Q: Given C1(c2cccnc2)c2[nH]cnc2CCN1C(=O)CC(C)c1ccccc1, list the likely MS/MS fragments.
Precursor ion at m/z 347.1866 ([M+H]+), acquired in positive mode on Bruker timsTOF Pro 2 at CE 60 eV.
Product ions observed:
data <- data.frame(mz = c(105.0707, 122.0722, 145.0768, 155.0615, 172.0875, 184.0855, 199.0983),
  intensity = c(861, 480, 419, 1000, 671, 429, 600),
  assignment = c("C8H9+", "C6H8N3+", "C9H9N2+", "C10H7N2+", "C10H10N3+", NA, "C11H11N4+"))
